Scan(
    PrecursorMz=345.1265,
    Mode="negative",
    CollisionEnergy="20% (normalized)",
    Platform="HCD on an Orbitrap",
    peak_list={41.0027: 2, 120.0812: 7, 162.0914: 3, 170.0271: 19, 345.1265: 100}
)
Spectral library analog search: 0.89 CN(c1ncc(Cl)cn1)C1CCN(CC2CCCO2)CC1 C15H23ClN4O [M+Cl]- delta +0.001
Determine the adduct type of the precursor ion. [M-H]-
Neutral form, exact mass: 346.1351
Formula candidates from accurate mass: C10H26N4O5S2 (-2.0 ppm), C16H24F2N2S2 (-3.2 ppm), C18H22N2O3S (-3.9 ppm), C10H24ClFN6O2S (-4.7 ppm); 38 CHNOPSFCl formulas within 5 ppm
Give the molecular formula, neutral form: C18H22N2O3S
Fragment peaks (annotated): 170.0271 C7H8NO2S-; 162.0914 C10H12NO-; 120.0812 C8H10N-
Please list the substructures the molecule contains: amide; sulfonamide; benzene ring
Structure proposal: Cc1cccc(C)c1NC(=O)CCNS(=O)(=O)c1ccc(C)cc1
